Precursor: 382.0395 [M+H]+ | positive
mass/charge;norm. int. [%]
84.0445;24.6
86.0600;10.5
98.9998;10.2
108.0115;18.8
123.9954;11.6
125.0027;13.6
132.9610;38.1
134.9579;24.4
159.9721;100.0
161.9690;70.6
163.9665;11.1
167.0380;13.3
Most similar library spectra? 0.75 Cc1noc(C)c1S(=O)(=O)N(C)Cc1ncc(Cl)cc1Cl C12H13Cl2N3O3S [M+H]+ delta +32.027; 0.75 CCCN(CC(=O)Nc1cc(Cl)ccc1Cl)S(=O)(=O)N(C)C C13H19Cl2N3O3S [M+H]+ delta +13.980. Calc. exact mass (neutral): 381.0317. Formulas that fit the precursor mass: C12H14ClF5NO3P (+0.6 ppm), C13H17Cl2N3O4S (+1.4 ppm), C9H9F6N5O3S (-2.1 ppm), C16H15NO6S2 (-4.9 ppm); 172 CHNOPSFCl formulas within 10 ppm. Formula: C13H17Cl2N3O4S. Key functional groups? amide; sulfonamide; benzene ring; morpholine; aryl chloride. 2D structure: CN(CC(=O)Nc1c(Cl)cccc1Cl)S(=O)(=O)N1CCOCC1. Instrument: Bruker timsTOF Pro 2. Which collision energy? 60 eV. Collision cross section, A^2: 175.4.
